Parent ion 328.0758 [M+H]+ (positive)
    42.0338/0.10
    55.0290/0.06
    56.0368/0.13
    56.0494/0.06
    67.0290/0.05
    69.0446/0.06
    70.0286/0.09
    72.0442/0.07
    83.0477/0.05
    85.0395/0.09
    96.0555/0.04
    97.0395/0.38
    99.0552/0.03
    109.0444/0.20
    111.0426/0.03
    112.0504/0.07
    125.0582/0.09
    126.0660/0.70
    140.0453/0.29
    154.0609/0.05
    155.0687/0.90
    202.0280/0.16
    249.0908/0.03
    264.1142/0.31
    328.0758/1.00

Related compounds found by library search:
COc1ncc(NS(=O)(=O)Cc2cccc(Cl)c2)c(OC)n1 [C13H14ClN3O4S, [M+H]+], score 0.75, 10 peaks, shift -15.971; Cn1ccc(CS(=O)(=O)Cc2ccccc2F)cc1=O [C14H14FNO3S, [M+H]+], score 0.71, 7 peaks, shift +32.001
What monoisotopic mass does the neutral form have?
327.0689
MolecularFormula:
C13H14FN3O4S
Main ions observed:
155.0687 C6H9N3O2+; 140.0453 C5H6N3O2+; 126.0660 C5H8N3O+; 109.0444 C7H6F+; 97.0395 C4H5N2O+
The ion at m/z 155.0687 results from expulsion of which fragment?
C7H6FO2S
Fingerprint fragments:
109.0444 = fluorobenzyl
Structural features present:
methoxy, sulfonamide, benzene ring, pyrimidine, aryl fluoride
Identify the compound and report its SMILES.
COc1ncc(NS(=O)(=O)Cc2ccccc2F)c(OC)n1
MS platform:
Orbitrap ID-X, MSn scans merged into one pseudo-MS2
Which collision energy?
NCE 20/30/40/60 merged
